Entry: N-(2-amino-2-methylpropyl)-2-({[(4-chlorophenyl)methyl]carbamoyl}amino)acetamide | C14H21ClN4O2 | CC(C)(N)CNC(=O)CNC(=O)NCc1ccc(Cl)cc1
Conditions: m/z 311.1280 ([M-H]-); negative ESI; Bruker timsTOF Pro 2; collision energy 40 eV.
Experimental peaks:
(73.0412,3) "C2H5N2O-", (87.0564,4) "C3H7N2O-", (127.0874,6) "C6H11N2O-", (144.1139,100) "C6H14N3O-"
CCS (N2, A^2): 177.0
